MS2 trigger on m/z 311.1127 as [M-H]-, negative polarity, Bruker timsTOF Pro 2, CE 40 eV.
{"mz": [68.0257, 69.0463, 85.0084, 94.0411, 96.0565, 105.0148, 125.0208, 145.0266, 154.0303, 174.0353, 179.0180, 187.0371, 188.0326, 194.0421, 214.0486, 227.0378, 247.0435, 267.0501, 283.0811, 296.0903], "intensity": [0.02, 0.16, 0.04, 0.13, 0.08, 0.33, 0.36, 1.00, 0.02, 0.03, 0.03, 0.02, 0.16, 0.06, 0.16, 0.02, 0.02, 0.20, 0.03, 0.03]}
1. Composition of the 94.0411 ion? C4H4N3-
2. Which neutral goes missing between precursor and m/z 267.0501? C3H8
3. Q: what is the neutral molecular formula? C14H15F3N4O
4. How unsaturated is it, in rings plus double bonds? 8
5. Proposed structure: CCn1ncnc1C(C)NC(=O)c1ccc(F)c(C(F)F)c1
